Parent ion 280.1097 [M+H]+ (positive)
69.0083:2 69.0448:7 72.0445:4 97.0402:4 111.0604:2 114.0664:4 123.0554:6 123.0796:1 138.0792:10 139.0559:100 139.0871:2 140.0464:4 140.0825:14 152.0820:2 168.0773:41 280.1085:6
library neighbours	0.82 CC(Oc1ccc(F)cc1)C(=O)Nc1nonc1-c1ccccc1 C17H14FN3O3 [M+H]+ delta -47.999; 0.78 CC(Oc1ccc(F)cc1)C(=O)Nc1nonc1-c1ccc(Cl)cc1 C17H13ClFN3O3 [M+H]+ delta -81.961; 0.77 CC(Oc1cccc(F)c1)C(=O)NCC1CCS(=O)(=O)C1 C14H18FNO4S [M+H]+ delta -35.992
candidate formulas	C13H14FN3O3 (+1.8 ppm), C8H18ClN7S (-3.1 ppm), C11H11F2N7 (-7.1 ppm), C13H14F5N (-7.9 ppm), C13H17ClF3N (+8.1 ppm); 25 CHNOPSFCl formulas within 10 ppm
formula	C13H14FN3O3
groups	amide; benzene ring; aryl fluoride
smiles	CCc1nonc1NC(=O)C(C)Oc1ccccc1F
instrument	Bruker timsTOF Pro 2
collision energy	20 eV
ccs	158.0
